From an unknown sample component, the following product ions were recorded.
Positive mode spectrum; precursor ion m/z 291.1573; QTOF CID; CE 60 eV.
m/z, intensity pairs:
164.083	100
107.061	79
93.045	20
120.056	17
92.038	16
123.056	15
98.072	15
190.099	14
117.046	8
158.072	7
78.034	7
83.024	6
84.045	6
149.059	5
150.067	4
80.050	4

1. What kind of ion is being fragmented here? [M+H]+
2. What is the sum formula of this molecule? C13H18N6O2
3. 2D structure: COc1cc(C)nc(N2CC(OC)CC2c2ncn[nH]2)n1
